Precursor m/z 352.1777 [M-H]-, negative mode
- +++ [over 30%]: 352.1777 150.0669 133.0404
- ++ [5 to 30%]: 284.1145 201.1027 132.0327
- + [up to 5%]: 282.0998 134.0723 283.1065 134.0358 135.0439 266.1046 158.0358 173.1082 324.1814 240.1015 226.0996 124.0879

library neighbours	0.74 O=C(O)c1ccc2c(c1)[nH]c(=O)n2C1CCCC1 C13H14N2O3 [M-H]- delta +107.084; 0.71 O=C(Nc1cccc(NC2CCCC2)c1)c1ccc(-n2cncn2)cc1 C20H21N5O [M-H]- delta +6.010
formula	C19H23N5O2
groups	amide; benzene ring; imidazole; pyrazole
smiles	O=c1[nH]c2cc(C(=O)Nc3cc(C(C)C)[nH]n3)ccc2n1C1CCCC1
instrument	Orbitrap ID-X
collision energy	merged NCE 20/45/60
